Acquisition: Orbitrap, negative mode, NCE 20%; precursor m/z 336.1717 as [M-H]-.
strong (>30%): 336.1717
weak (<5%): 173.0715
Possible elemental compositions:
C20H23N3O2 (-0.1 ppm), C17H27ClF3N (+1.7 ppm), C12H27N5O4S (+1.8 ppm); 14 CHNOPSFCl formulas within 5 ppm
MolecularFormula:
C20H23N3O2
Q: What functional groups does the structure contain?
amide, benzene ring, pyridine
Resolved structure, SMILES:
Cc1cc(=O)[nH]c2cc(NC(=O)C(CC(C)C)n3cccc3)ccc12
